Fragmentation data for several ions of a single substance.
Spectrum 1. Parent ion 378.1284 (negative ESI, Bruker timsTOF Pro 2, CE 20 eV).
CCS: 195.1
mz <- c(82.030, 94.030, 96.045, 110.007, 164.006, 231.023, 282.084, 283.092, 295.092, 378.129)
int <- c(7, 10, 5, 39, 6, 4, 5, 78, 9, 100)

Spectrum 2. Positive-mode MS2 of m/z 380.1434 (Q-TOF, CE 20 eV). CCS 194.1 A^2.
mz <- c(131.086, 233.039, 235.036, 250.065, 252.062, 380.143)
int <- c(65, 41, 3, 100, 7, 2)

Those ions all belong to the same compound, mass 379.1357 from 378.1284 as [M-H]-; 379.1361 from 380.1434 as [M+H]+.
{"formula": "C21H21N3O2S", "fragments": "from the [M+H]+ precursor, 131.086 C10H11+", "smiles": "Cc1cc(CSc2ncccc2C(=O)NC2CCCc3ccccc32)no1", "name": "2-{[(5-methyl-1,2-oxazol-3-yl)methyl]sulfanyl}-N-(1,2,3,4-tetrahydronaphthalen-1-yl)pyridine-3-carboxamide"}
